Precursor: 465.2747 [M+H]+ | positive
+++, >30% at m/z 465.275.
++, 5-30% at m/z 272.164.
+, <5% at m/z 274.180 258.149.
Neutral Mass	464.2675
Candidate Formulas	C28H36N2O4 (-0.2 ppm), C15H39Cl2FN10O (+1.0 ppm), C23H37ClN6O2 (+1.7 ppm), C25H37FN2O5 (-2.6 ppm); 55 CHNOPSFCl formulas within 5 ppm
Formula	C28H36N2O4
Fragments	274.180 C17H24NO2+; 272.164 C17H22NO2+
Np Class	Alkaloids; Tyrosine alkaloids
Name	Psychotrine
Smiles	CCC1CN2CCc3cc(OC)c(OC)cc3C2CC1CC1=NCCc2cc(O)c(OC)cc21
Main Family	Rubiaceae
Instrument	Orbitrap ID-X
Collision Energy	NCE 20
